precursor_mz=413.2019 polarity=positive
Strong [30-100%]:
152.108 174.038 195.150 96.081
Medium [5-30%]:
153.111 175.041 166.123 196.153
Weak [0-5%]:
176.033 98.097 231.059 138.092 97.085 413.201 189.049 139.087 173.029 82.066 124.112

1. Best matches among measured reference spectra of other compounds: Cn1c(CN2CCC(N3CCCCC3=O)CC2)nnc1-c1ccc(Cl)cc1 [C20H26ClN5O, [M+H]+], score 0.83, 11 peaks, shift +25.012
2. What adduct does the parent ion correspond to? [M+H]+
3. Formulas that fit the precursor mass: C18H36O6S2 (-1.7 ppm), C22H28N4O2S (+3.2 ppm), C17H34FN2O4PS (-3.6 ppm), C16H28ClF3N6O (-4.6 ppm), C13H28N6O9 (+6.9 ppm); 107 CHNOPSFCl formulas within 10 ppm
4. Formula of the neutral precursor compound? C22H28N4O2S
5. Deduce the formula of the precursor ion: C22H29N4O2S+
6. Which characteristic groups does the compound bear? amide; lactam; tertiary amine; benzene ring; piperidine; thiazole
7. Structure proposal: O=C(CN1CCC(N2CCCCC2=O)CC1)NC(c1ccccc1)c1nccs1
8. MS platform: Bruker timsTOF Pro 2
9. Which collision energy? 40 eV
10. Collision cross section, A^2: 206.4
